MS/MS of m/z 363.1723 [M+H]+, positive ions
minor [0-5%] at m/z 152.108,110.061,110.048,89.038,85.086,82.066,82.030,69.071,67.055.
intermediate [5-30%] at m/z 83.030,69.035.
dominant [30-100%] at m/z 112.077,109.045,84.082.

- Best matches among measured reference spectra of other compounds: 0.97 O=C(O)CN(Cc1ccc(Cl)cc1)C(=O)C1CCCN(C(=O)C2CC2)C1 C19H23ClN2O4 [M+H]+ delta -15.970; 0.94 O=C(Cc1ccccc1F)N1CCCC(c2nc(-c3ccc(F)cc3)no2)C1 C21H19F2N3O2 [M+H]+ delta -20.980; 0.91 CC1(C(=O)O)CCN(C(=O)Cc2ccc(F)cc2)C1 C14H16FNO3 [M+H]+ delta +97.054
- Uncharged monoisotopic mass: 362.1642
- Molecular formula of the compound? C19H23FN2O4
- Parent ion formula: C19H24FN2O4+
- Can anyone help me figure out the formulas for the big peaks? 112.077 C6H10NO+; 109.045 C7H6F+; 84.082 C5H10N+
- Report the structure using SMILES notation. O=C(O)CN(Cc1ccc(F)cc1)C(=O)C1CCCN(C(=O)C2CC2)C1
- MS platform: Bruker timsTOF Pro 2
- Collision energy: 60 eV
- Collision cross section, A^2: 184.8
